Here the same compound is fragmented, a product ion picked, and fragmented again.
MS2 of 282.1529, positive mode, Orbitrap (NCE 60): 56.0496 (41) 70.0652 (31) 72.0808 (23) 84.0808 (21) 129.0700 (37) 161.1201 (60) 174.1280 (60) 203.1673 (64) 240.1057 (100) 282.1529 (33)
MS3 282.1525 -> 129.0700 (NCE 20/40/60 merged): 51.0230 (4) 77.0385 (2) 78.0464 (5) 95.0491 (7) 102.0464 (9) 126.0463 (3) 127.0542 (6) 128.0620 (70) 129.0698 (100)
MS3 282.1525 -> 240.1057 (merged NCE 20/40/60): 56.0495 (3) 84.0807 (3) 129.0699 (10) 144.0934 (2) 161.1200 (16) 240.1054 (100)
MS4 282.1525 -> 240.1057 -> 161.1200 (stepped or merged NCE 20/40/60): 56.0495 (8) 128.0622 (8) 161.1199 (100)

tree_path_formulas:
C15H24NO2S+ -(C5H15NO2S)-> C10H9+
C15H24NO2S+ -(C3H6)-> C12H18NO2S+ -(CH3O2S)-> C11H15N+
1. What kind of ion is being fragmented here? [M+H]+
2. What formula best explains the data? C15H23NO2S
3. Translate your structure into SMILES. CCCN1CCC(c2cccc(S(C)(=O)=O)c2)CC1
4. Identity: Pridopidine
